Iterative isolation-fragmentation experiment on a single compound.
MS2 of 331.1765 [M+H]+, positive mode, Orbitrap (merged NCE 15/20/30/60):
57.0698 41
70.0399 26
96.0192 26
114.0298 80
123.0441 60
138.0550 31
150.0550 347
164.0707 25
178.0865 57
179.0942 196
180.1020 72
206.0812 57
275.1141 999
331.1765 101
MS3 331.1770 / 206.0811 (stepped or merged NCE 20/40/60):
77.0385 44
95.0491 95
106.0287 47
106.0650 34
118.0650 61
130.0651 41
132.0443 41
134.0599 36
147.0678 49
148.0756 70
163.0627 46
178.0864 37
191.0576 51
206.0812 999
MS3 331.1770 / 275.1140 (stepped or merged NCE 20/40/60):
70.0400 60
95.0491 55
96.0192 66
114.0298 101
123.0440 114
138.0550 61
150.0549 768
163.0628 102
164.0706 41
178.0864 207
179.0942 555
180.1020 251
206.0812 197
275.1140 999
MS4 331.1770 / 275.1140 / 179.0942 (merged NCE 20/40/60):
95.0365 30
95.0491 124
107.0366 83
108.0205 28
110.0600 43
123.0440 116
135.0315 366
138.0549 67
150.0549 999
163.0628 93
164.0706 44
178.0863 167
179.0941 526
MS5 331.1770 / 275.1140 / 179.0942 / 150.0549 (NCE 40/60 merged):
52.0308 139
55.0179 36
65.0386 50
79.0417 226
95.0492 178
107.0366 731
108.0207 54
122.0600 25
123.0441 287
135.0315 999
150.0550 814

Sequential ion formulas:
C17H23N4O3+, minus C6H11N3 gives C11H12NO3+
C17H23N4O3+, minus C4H8 gives C13H15N4O3+, minus C3H2N3O gives C10H13NO2+, minus C2H5 gives C8H8NO2+
Based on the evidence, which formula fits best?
C17H22N4O3
Proposed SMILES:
COc1ccc2c(c1)N(C(=O)c1ncn(C(C)(C)C)n1)CC(C)O2
